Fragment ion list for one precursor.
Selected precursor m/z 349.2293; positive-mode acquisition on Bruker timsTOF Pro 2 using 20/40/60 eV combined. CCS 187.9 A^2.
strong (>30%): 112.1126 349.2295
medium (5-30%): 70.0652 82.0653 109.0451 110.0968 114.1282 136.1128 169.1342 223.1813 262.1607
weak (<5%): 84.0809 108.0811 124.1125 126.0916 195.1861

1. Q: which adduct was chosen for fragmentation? [M+H]+
2. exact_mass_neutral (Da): 348.2213
3. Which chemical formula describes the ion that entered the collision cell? C20H30FN2O2+
4. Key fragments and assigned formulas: 262.1607 C16H21FNO+; 112.1126 C7H14N+; 109.0451 C7H6F+
5. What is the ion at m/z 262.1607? C16H21FNO+
6. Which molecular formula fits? C20H29FN2O2
7. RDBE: 7
8. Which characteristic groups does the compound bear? lactam; tertiary amine; benzene ring; piperidine; aryl fluoride
9. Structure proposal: CC(C)N1CCCC(N2CCC(OCc3ccccc3F)CC2)C1=O
